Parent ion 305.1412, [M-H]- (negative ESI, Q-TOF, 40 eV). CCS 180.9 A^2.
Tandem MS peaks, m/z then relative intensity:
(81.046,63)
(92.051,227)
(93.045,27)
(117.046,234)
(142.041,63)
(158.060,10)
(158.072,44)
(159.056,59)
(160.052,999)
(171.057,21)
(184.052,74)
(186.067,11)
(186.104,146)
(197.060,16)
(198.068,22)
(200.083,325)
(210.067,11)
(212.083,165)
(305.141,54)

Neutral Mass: 306.1481
Precursor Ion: C18H17N4O-
Fragments: 212.083 C12H10N3O-; 200.083 C11H10N3O-; 186.104 C11H12N3-; 184.052 C10H6N3O-; 160.052 C8H6N3O-; 117.046 C7H5N2-; 92.051 C6H6N-; 81.046 C4H5N2-
Formula: C18H18N4O
Smiles: O=c1[nH]c(NC2CCN(c3ccccc3)C2)nc2ccccc12
Name: 2-[(1-phenylpyrrolidin-3-yl)amino]-3,4-dihydroquinazolin-4-one
